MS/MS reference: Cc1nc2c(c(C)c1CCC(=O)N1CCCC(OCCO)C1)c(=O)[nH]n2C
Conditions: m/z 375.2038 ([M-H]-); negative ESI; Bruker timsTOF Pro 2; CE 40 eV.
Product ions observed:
118.067 [3]
161.059 [3]
174.066 [30]
176.083 [4]
188.083 [32]
215.070 [20]
230.093 [100]
298.144 [9]
313.167 [21]
331.179 [7]
360.180 [43]
375.203 [40]
Collision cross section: 183.1
